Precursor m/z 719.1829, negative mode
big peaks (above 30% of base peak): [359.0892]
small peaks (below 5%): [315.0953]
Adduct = [2M-H]-
Formula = C17H16N2O7
Fragments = 359.0892 C17H15N2O7-
Instrument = Bruker timsTOF Pro 2
Collision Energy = 20/40/60 eV combined
Ccs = 243.2
